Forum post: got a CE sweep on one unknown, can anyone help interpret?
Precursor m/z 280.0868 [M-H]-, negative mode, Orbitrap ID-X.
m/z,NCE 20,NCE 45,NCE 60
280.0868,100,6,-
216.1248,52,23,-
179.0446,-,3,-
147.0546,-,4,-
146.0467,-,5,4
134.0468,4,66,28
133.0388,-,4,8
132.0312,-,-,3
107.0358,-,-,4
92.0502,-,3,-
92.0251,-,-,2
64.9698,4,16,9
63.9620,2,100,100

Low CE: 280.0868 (C11H14N5O2S-) most intense. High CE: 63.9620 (O2S-) most intense.
Question: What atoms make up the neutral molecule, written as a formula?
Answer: C11H15N5O2S
Question: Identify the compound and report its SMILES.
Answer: O=S1(=O)CCC(CNc2ncnc3[nH]ncc23)CC1
